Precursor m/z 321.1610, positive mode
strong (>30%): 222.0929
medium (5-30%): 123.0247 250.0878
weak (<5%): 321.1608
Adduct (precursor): [M+H]+. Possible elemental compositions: C17H21FN2O3 (+0.3 ppm), C15H23F3N2S (+1.0 ppm), C12H25ClN6S (-4.0 ppm), C15H26FO4P (-4.8 ppm), C15H18F2N6 (-7.4 ppm); 33 CHNOPSFCl formulas within 10 ppm. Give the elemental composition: C17H21FN2O3. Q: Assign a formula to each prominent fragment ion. 250.0878 C13H13FNO3+, 222.0929 C12H13FNO2+, 123.0247 C7H4FO+. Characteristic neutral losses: C4H9N (pyrrolidine) to 250.0878. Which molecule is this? (2S,4S)-1-(2-fluorobenzoyl)-4-methoxy-2-(pyrrolidine-1-carbonyl)pyrrolidine. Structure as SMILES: COC1CC(C(=O)N2CCCC2)N(C(=O)c2ccccc2F)C1. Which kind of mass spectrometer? Bruker timsTOF Pro 2. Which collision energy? 20 eV. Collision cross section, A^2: 170.2.
